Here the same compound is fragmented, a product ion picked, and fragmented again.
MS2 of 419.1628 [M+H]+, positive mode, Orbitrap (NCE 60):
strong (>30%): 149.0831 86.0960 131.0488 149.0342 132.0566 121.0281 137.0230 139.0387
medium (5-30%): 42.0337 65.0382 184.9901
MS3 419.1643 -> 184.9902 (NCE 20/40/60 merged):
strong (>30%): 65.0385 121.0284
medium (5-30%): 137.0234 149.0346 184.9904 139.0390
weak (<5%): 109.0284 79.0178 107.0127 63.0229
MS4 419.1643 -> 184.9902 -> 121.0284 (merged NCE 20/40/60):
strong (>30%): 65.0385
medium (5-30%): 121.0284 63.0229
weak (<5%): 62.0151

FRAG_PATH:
C21H27N2O5S+ -(C14H22N2O)-> C7H5O4S+ -(O2S)-> C7H5O2+
What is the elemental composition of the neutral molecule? C21H26N2O5S. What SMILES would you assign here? COc1ccccc1C(CNS(=O)(=O)c1ccc2c(c1)OCO2)N1CCCCC1.
